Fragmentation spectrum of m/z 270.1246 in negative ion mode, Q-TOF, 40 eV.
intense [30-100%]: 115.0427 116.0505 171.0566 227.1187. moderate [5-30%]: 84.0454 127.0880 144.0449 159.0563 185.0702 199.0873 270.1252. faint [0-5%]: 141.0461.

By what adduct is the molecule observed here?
[M-H]-
Possible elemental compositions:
C15H17N3O2 (-0.7 ppm), C8H14FN9O (+5.0 ppm), C13H22NO3P (-6.8 ppm), C11H13N9 (+9.2 ppm); 20 CHNOPSFCl formulas within 10 ppm
Formula:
C15H17N3O2
Which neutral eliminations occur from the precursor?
CHNO (isocyanic acid) to 227.1187
What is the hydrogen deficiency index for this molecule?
9
In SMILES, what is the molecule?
c12cc[nH]c1cc(C(=O)N1CC(C)C(C(N)=O)C1)cc2
